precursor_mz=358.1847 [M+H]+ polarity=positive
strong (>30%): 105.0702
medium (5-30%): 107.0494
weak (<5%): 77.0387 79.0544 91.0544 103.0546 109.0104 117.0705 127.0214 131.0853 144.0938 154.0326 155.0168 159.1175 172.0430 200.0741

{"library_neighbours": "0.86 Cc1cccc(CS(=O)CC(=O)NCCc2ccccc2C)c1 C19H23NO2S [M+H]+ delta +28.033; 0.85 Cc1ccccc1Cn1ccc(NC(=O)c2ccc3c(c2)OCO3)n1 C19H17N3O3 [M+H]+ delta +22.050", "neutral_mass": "357.1763", "formula": "C21H27NO2S", "fragments": "200.0741 C9H14NO2S+, 172.0430 C7H10NO2S+, 159.1175 C12H15+, 105.0702 C8H9+", "diagnostic_ions": "77.0387 = phenyl", "groups": "sulfone; secondary amine; benzene ring", "smiles": "CCS(=O)(=O)c1ccc(CNC(Cc2ccccc2C)C2CC2)cc1", "instrument": "Bruker timsTOF Pro 2", "collision_energy": "40 eV", "ccs": "186.2"}
